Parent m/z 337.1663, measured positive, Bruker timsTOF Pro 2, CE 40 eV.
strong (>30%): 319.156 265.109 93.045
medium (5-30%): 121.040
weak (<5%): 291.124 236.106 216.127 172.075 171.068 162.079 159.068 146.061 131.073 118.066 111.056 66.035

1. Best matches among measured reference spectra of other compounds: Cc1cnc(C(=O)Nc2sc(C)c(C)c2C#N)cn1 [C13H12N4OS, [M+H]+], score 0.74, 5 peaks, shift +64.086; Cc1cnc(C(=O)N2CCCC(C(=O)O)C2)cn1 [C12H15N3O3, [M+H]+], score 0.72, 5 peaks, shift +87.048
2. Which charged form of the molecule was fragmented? [M+H]+
3. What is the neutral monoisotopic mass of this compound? 336.1586
4. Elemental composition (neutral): C19H20N4O2
5. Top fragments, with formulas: 319.156 C19H19N4O+; 265.109 C15H13N4O+; 162.079 C9H10N2O+; 121.040 C6H5N2O+; 93.045 C5H5N2+
6. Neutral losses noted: H2O (water) to 319.156
7. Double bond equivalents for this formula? 12
8. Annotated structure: Nc1ccnc(C(=O)Nc2ccc3c(c2)CCC(=O)N3CC2CC2)c1
